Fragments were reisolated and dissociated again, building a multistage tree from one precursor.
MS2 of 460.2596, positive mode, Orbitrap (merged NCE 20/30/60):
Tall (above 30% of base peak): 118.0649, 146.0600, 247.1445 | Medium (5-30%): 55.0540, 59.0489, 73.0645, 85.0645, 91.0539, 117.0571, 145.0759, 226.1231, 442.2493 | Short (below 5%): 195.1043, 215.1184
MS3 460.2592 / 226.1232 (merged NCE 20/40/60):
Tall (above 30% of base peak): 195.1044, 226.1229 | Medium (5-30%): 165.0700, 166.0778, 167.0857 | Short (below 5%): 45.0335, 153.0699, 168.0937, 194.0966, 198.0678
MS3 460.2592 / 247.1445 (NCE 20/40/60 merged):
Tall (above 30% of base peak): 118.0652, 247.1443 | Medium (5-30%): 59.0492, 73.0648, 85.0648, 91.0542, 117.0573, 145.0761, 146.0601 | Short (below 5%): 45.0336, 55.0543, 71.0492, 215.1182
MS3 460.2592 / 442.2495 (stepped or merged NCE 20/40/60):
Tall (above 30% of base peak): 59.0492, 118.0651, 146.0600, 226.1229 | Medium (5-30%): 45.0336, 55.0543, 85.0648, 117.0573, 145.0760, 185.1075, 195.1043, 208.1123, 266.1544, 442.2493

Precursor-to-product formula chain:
C28H34N3O3+, minus C13H18N2O2 gives C15H16NO+
C28H34N3O3+, minus C14H15NO gives C14H19N2O2+
C28H34N3O3+, minus H2O gives C28H32N3O2+
1. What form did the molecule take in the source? [M+H]+
2. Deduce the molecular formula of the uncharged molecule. C28H33N3O3
3. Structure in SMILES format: COCc1ccc(-c2ccc(N(CC(N)C(C)OC)C(=O)C3CC3c3ccccn3)cc2)cc1
